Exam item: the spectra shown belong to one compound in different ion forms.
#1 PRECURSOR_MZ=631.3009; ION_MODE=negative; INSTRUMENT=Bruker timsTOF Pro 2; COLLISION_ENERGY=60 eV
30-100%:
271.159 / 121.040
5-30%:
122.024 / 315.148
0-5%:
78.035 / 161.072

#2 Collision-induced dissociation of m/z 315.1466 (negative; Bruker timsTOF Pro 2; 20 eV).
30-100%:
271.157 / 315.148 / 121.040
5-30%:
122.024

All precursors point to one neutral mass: 316.1541 from 631.3009 as [2M-H]-, 316.1539 from 315.1466 as [M-H]-.
- What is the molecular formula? C16H20N4O3
- Main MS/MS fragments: from the [2M-H]- precursor, 271.159 C15H19N4O-; 122.024 C6H4NO2-; 121.040 C6H5N2O-; 78.035 C5H4N-
- Putative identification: 2-{[1-(1,3,5-trimethyl-1H-pyrazol-4-yl)propyl]carbamoyl}pyridine-4-carboxylic acid
- What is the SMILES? CCC(NC(=O)c1cc(C(=O)O)ccn1)c1c(C)nn(C)c1C
